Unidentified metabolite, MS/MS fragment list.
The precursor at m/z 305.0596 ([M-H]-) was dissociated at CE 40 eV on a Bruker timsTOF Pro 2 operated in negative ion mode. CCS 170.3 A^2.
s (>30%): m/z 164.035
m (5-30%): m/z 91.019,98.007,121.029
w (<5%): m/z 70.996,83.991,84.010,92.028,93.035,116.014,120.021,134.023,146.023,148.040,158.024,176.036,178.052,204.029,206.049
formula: C14H14N2O4S
smiles: O=C(NC(CO)Cc1cncs1)c1ccc2c(c1)OCO2
